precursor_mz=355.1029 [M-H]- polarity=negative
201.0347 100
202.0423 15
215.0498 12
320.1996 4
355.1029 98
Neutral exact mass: 356.1107. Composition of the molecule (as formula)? C18H17FN4OS. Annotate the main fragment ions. 202.0423 C10H5FN3O-. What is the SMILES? CN(C)C(CNc1oc(-c2ccccc2F)nc1C#N)c1cccs1. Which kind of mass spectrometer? Bruker timsTOF Pro 2. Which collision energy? 20 eV. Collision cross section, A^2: 188.7.
